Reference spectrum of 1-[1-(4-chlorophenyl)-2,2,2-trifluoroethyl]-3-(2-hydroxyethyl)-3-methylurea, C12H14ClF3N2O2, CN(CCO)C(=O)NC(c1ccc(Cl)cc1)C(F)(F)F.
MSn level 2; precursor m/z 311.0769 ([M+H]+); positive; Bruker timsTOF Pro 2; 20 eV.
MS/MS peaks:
dominant, 30-100% | 76.076 [C3H10NO+]; 311.077 [C12H15ClF3N2O2+]
intermediate, 5-30% | 293.067 [C12H13ClF3N2O+]; 193.004 [C8H5ClF3+]
minor, 0-5% | 102.056 [C4H8NO2+]
